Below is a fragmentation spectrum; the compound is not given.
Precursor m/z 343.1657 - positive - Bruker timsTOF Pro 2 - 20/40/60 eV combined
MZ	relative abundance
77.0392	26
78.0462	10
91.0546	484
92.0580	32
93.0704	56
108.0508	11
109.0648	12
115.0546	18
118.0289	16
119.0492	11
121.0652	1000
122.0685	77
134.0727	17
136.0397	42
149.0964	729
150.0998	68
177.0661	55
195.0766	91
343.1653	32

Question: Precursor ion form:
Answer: [M+H]+
Question: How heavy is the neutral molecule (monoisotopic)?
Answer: 342.1580
Question: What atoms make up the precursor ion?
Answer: C19H23N2O4+
Question: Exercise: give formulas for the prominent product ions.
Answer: 149.0964 C10H13O+, 121.0652 C8H9O+, 91.0546 C7H7+
Question: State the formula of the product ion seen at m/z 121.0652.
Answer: C8H9O+
Question: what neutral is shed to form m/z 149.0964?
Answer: C9H10N2O3
Question: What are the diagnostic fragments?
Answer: 91.0546 = benzyl/tropylium, 77.0392 = phenyl
Question: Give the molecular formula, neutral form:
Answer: C19H22N2O4
Question: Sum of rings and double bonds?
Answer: 10
Question: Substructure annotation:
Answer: carboxylic acid, amide, methoxy, benzene ring, pyridine
Question: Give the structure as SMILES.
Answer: COc1ccccc1CC(C)N(C)C(=O)c1ccc(C(=O)O)c(C)n1
